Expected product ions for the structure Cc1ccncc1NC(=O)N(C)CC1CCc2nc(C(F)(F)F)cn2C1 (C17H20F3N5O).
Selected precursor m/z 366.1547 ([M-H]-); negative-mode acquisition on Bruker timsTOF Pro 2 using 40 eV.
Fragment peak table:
148.025=0.38
189.064=0.53 "C8H8F3N2-"
189.070=0.07
232.107=1.00 "C10H13F3N3-"
CCS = 197.1
